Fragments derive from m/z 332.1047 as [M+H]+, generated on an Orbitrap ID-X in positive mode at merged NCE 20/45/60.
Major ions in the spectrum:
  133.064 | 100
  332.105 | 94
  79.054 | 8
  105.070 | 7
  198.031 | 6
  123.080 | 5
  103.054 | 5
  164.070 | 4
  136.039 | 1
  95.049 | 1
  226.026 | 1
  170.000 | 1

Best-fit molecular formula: C18H18ClNO3
Structure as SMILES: CCc1ccc(C(=O)Nc2cc3c(cc2Cl)OCCCO3)cc1
